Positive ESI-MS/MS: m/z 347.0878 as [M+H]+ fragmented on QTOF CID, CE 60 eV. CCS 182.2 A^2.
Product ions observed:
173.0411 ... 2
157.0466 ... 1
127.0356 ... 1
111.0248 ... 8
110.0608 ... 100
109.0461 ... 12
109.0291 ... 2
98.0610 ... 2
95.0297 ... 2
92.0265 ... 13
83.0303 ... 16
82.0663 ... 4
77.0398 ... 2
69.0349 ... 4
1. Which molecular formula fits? C14H16F2N2O4S
2. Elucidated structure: Cc1nc(CNS(=O)(=O)c2ccc(OCC(F)F)cc2)oc1C
3. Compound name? 4-(2,2-difluoroethoxy)-N-[(4,5-dimethyl-1,3-oxazol-2-yl)methyl]benzene-1-sulfonamide
